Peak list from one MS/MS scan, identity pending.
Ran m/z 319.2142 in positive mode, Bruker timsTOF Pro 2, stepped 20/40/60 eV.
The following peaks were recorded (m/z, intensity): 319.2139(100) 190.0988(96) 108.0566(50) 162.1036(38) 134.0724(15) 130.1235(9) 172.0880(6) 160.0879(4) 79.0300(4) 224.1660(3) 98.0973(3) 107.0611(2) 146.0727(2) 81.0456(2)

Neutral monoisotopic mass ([M+H]+): 319.2142 - 1.0073 = 318.2069 Da
Candidate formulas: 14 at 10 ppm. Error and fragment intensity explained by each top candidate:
C14H27FN4O3 +0.6 ppm, 100%
C15H31N2O3P -1.0 ppm, 99%
C16H31ClN2O2 -1.5 ppm, 97%
C17H26N4O2 +4.2 ppm, 100%
C12H27ClN8 +6.9 ppm, 95%
Tie-break: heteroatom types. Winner C17H26N4O2 (+4.2 ppm, RDBE 7); runner-up C14H27FN4O3 needs more element kinds.
Annotated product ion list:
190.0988 C10H12N3O+, loss of C7H15NO
162.1036 C9H12N3+, loss of C8H15NO2
134.0724 C7H8N3+, loss of C10H19NO2
130.1235 C7H16NO+, loss of C10H11N3O
108.0566 C5H6N3+, loss of C12H21NO2
Explained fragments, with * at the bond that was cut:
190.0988 *C(=O)C1CCN(c2cnccn2)CC1
162.1036 *C1CCN(c2cnccn2)CC1
130.1235 *N1CCCC(COC)C1
What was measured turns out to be COCC1CCCN(C(=O)C2CCN(c3cnccn3)CC2)C1, i.e. C17H26N4O2.
